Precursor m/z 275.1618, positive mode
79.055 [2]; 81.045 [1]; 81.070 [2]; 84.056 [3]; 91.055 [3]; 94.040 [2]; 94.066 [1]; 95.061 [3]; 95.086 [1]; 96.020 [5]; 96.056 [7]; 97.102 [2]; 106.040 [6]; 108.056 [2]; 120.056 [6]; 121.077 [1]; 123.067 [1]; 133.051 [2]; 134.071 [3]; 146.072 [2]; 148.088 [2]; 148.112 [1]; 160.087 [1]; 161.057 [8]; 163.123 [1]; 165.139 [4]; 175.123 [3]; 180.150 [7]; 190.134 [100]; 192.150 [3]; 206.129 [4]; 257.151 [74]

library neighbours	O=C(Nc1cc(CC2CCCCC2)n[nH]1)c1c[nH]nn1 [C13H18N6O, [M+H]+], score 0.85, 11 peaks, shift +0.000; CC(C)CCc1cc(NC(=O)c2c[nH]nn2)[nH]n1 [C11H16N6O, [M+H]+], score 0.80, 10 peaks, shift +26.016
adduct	[M+H]+
candidate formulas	C13H18N6O (+1.1 ppm), C12H22F4O2 (-3.9 ppm), C18H20F2 (+4.4 ppm), C8H18F4N6 (+5.9 ppm); 14 CHNOPSFCl formulas within 10 ppm
formula	C13H18N6O
fragments	257.151 C13H17N6+, 190.134 C11H16N3+, 161.057 C6H5N6+
smiles	O=C(Nc1cc(C2CCCCCC2)[nH]n1)c1c[nH]nn1
instrument	Bruker timsTOF Pro 2
collision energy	40 eV
ccs	171.5
